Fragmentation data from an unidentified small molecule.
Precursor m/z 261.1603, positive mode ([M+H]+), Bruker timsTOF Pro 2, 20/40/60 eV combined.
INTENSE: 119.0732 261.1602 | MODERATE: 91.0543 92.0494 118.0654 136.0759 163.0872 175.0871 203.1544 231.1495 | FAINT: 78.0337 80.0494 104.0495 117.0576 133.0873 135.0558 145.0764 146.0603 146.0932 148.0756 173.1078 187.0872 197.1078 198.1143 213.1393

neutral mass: 260.1525
fragments: 231.1495 C14H19N2O+, 213.1393 C14H17N2+, 203.1544 C13H19N2+, 175.0871 C10H11N2O+, 163.0872 C9H11N2O+, 119.0732 C8H9N+, 118.0654 C8H8N+, 92.0494 C6H6N+
neutral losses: CH2O (formaldehyde) to 231.1495
formula: C15H20N2O2
rdbe: 7
smiles: CCC1(CNC(=O)c2ccnc(C3CC3)c2)COC1
